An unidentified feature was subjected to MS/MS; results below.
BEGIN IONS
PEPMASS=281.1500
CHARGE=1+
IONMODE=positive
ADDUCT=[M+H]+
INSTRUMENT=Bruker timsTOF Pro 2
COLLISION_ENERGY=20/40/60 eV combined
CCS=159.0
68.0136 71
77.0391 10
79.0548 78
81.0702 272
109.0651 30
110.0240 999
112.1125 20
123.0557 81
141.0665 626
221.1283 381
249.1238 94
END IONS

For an [M+H]+ ion, the uncharged species has mass 281.1500 - 1.0073 = 280.1427 Da.
Formula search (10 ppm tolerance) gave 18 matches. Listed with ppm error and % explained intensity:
C14H20N2O4 +1.5 ppm, 86%
C12H22F2N2OS +2.3 ppm, 21%
C9H21ClN6O2 +4.5 ppm, 29%
C8H21N6O3P +5.2 ppm, 56%
C12H17FN6O -7.4 ppm, 35%
C14H20N2O4 (+1.5 ppm, RDBE 6) gives the best fit to the product ions.
Assign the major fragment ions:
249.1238 C13H17N2O3+, loss of methanol (CH4O)
221.1283 C12H17N2O2+, loss of C2H4O2
141.0665 C6H9N2O2+, loss of C8H12O2
123.0557 C6H7N2O+, loss of C8H14O3
110.0240 C5H4NO2+, loss of C9H17NO2
81.0702 C6H9+, loss of C8H12N2O4
79.0548 C6H7+, loss of C8H14N2O4
Fragment-to-structure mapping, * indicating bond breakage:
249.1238 *C(=O)C1(N(C)C(=O)c2ncoc2C)CCCCC1
221.1283 *C1(N(C)C(=O)c2ncoc2C)CCCCC1
141.0665 *N(C)C(=O)c1ncoc1C
110.0240 *C(=O)c1ncoc1C
The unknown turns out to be methyl 1-(N-methyl-5-methyl-1,3-oxazole-4-amido)cyclohexane-1-carboxylate; its formula is C14H20N2O4 and its SMILES is COC(=O)C1(N(C)C(=O)c2ncoc2C)CCCCC1.
